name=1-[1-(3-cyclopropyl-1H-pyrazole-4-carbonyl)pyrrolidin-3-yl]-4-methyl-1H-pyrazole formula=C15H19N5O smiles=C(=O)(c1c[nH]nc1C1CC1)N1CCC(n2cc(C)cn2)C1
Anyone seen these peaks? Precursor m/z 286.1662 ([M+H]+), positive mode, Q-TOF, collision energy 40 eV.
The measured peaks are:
70.065:31
80.050:59
83.060:4
107.061:100
108.046:4
135.056:66
152.119:51
Collision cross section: 166.3
